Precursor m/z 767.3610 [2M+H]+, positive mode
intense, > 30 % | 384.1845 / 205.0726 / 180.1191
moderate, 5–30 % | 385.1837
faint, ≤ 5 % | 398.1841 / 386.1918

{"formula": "C20H22FN5O2", "rdbe": "12", "instrument": "Bruker timsTOF Pro 2", "collision_energy": "20/40/60 eV combined", "ccs": "265.3"}
